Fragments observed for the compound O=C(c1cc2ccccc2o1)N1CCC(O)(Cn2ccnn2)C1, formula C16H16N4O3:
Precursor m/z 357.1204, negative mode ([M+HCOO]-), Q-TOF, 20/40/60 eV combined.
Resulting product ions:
pic 68.0245 / 13 <C2H2N3->;
pic 117.0331 / 47 <C8H5O->;
pic 193.0718 / 11 <C8H9N4O2->;
pic 228.0668 / 100 <C13H10NO3->;
pic 283.1068 / 8;
pic 311.1081 / 50;
pic 311.1156 / 48 <C16H15N4O3->
